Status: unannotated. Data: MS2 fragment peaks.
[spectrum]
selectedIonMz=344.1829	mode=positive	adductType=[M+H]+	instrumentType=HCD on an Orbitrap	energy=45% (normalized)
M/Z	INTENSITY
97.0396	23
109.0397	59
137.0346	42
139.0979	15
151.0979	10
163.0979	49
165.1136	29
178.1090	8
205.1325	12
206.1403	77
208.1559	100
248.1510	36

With [M+H]+ as the ion type, we get M = 344.1829 - 1.0073 = 343.1756.
Mass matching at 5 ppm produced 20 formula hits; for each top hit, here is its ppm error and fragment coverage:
C16H21N7O2 -0.1 ppm, 100%
C13H22FN7O3 -3.5 ppm, 100%
C15H25N3O6 +3.8 ppm, 37%
C14H26N5O3P -5.0 ppm, 100%
Candidate C16H21N7O2 preferred (-0.1 ppm, RDBE 10); candidates such as C13H22FN7O3 achieve the same coverage only with more heteroatom kinds.
Subformula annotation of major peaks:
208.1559 C10H18N5+, loss of C6H4N2O2
206.1403 C10H16N5+, loss of C6H6N2O2
163.0979 C8H11N4+, loss of C8H11N3O2
137.0346 C6H5N2O2+, loss of C10H17N5
109.0397 C5H5N2O+, loss of C11H17N5O
Likely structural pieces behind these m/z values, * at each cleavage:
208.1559 *N1CCN(c2ccc(N(C)C)nn2)CC1
206.1403 *N1CCN(c2ccc(N(C)C)nn2)CC1
137.0346 *C(=O)COc1ncccn1
109.0397 *COc1ncccn1
Verdict: CN(C)c1ccc(N2CCN(C(=O)COc3ncccn3)CC2)nn1 (formula C16H21N7O2).
